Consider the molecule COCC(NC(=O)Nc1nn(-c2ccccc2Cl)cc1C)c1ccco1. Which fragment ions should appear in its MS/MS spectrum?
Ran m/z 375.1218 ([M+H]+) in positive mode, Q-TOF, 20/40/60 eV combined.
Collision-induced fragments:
79.0552 3
93.0345 3
95.0502 18
97.0658 8
125.0606 36
130.0661 3
131.0740 4
155.0614 6
164.0274 2
191.0382 3
208.0645 3
234.0437 74
251.0702 100
307.0966 2
Collision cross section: 188.7
